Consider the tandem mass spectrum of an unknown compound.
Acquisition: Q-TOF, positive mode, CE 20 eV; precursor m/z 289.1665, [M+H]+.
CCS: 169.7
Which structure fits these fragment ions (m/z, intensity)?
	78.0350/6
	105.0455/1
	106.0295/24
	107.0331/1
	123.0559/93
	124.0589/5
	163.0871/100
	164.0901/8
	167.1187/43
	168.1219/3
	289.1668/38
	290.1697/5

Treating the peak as [M+H]+ leaves a neutral of 289.1665 - 1.0073 = 288.1592 Da.
Candidate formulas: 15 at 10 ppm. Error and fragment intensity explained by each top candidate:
C12H21FN4O3 -1.9 ppm, 54%
C15H20N4O2 +2.1 ppm, 92%
C10H21ClN8 +5.0 ppm, 77%
C8H17FN10O +7.4 ppm, 92%
Equal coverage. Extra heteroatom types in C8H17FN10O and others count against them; C15H20N4O2 stands (+2.1 ppm, RDBE 8).
Assign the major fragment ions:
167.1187 C9H15N2O+, loss of C6H6N2O
163.0871 C9H11N2O+, loss of C6H10N2O
123.0559 C6H7N2O+, loss of C9H14N2O
106.0295 C6H4NO+, loss of C9H17N3O
78.0350 C5H4N+, loss of C10H17N3O2
Likely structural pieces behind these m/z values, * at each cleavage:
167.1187 *C(C)(C)c1noc(C(C)(C)C)n1
163.0871 *C(C)(C)NC(=O)c1ccccn1
106.0295 *C(=O)c1ccccn1
78.0350 *c1ccccn1
Record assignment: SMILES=CC(C)(C)c1nc(C(C)(C)NC(=O)c2ccccn2)no1; formula=C15H20N4O2
